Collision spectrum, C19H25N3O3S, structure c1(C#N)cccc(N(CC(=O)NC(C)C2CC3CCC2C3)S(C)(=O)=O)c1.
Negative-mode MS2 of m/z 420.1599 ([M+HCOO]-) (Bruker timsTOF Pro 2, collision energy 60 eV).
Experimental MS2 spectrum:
mz_array = [78.9867,102.0347,129.0457,131.0607,131.0642,157.0439,296.1780,296.1973];
intensity_array = [17,100,13,21,74,13,24,16];
